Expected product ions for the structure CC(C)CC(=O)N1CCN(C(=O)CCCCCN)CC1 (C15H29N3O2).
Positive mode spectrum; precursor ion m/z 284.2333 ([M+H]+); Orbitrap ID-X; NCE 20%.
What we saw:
284.2337, 100 = C15H30N3O2+
267.2071, 83 = C15H27N2O2+
200.1761, 5 = C10H22N3O+
183.1495, 15 = C10H19N2O+
171.1495, 48 = C9H19N2O+
114.0914, 12 = C6H12NO+
87.0917, 21 = C4H11N2+
